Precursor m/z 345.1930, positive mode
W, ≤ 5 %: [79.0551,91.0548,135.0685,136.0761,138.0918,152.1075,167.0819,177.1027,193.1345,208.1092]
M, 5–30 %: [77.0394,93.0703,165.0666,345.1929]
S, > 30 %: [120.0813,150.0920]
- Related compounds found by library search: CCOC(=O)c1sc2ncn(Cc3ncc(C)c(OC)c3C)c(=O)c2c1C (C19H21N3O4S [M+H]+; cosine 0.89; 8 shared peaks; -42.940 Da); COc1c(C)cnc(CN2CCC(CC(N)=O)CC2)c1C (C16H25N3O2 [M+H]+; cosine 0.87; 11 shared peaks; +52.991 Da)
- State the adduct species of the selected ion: [M+H]+
- Molecular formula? C18H24N4O3
- Product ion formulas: 193.1345 C11H17N2O+, 177.1027 C10H13N2O+, 165.0666 C8H9N2O2+, 150.0920 C9H12NO+, 138.0918 C8H12NO+, 120.0813 C8H10N+, 91.0548 C7H7+, 77.0394 C6H5+
- Proposed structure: COc1c(C)cnc(CN2CC3COCC3(c3nnc(C)o3)C2)c1C
- MS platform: Bruker timsTOF Pro 2
- Energy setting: 40 eV
- Collision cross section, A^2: 181.4
